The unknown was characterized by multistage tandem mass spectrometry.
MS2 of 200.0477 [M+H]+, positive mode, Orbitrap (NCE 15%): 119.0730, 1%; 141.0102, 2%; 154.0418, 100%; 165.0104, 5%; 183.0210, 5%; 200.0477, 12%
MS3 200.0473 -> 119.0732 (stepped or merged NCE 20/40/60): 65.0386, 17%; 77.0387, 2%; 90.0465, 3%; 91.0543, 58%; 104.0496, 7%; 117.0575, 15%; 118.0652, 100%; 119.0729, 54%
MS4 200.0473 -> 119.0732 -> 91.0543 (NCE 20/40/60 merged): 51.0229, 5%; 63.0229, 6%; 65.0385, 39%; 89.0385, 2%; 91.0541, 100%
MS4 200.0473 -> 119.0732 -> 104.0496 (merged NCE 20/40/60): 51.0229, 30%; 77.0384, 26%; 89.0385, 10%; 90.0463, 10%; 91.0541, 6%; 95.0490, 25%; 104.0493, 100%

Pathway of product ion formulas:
C9H11ClNO2+ -(CH2ClO2)-> C8H9N+ -(CH2N)-> C7H7+
C9H11ClNO2+ -(CH2ClO2)-> C8H9N+ -(CH3)-> C7H6N+
- Top-ranked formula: C9H10ClNO2
- Structural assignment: NC(Cc1ccc(Cl)cc1)C(=O)O
- Proper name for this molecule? Fenclonine
